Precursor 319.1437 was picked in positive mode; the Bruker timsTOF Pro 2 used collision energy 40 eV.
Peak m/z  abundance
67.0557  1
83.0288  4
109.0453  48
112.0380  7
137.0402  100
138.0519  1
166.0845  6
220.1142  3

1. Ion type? [M+H]+
2. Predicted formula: C15H18F4N2O
3. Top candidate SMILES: Cc1ccc(F)cc1C(=O)NC1CCN(CC(F)(F)F)CC1
